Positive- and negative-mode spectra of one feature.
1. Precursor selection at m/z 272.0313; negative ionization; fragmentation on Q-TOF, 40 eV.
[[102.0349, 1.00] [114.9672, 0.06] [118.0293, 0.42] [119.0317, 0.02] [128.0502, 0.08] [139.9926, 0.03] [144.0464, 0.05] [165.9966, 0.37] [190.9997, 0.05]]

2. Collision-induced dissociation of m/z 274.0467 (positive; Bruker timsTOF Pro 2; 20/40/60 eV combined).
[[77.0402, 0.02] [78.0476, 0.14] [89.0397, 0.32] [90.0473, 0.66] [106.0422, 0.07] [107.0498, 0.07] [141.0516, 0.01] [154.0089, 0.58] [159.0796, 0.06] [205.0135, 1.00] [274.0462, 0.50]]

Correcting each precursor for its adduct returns 273.0386 from 272.0313 as [M-H]-, 273.0394 from 274.0467 as [M+H]+.
1. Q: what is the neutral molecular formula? C10H9F2N3O2S
2. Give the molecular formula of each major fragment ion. from the [M+H]+ precursor, 205.0135 C8H7F2O2S+; 159.0796 C9H9N3+
3. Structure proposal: O=S(=O)(c1ccc(Cn2ccnn2)cc1)C(F)F
